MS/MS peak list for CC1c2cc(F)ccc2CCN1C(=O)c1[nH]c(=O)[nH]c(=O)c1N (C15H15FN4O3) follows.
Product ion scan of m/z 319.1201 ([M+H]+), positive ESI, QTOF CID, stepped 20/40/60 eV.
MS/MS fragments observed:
    70.040/6.1%
    83.026/9.8%
    97.011/2.2%
    109.004/4.7%
    109.046/53.1% <C7H6F+>
    118.065/2.3% <C8H8N+>
    126.031/58.4%
    127.056/2.5%
    128.063/4.0%
    129.070/7.2% <C10H9+>
    133.046/3.9% <C9H6F+>
    134.053/11.4% <C9H7F+>
    137.064/3.9% <C8H8FN+>
    147.061/7.9% <C10H8F+>
    149.077/74.6% <C10H10F+>
    154.026/67.2% <C5H4N3O3+>
    166.103/100.0% <C10H13FN+>
    274.100/2.9% <C14H13FN3O2+>
    302.094/19.8% <C15H13FN3O3+>
    319.121/47.9% <C15H16FN4O3+>
Collision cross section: 170.9
